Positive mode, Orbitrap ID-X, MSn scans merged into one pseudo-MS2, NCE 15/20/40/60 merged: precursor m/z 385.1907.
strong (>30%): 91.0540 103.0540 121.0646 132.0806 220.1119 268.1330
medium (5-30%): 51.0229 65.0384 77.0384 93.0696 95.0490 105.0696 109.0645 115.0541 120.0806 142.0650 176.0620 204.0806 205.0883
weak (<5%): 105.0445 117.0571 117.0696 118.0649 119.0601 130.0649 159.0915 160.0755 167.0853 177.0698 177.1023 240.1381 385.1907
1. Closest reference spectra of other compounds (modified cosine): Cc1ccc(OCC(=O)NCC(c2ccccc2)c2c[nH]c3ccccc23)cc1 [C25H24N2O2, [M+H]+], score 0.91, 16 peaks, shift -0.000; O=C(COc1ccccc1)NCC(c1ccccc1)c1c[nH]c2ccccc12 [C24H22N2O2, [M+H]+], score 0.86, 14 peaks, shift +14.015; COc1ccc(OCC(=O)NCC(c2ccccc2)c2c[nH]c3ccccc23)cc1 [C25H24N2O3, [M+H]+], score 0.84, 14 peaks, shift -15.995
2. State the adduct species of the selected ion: [M+H]+
3. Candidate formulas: C15H22F2N8O2 (+0.1 ppm), C25H24N2O2 (-0.9 ppm), C10H22F6N8O (+3.5 ppm), C13H27F2N6O3P (-4.2 ppm); 41 CHNOPSFCl formulas within 5 ppm
4. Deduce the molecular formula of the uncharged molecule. C25H24N2O2
5. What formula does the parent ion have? C25H25N2O2+
6. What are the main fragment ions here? 268.1330 C17H18NO2+; 220.1119 C16H14N+; 142.0650 C10H8N+; 132.0806 C9H10N+; 121.0646 C8H9O+; 103.0540 C8H7+; 91.0540 C7H7+; 77.0384 C6H5+
7. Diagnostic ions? 91.0540 = benzyl/tropylium, 77.0384 = phenyl
8. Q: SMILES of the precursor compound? Cc1cccc(OCC(=O)NCC(c2ccccc2)c2c[nH]c3ccccc23)c1
